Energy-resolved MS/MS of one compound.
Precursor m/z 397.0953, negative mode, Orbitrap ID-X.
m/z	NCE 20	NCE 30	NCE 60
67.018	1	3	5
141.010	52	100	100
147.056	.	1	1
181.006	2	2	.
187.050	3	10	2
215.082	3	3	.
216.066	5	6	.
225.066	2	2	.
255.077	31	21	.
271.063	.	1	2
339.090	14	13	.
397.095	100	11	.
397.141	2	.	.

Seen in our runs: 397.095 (C21H18ClN2O4-) tops the low-energy scan, 141.010 (C7H6ClO-) tops the high-energy scan.
adduct: [M-H]-
formula: C21H19ClN2O4
smiles: Cc1ccc(NC(=O)c2ccco2)cc1NC(=O)COc1ccc(Cl)cc1C
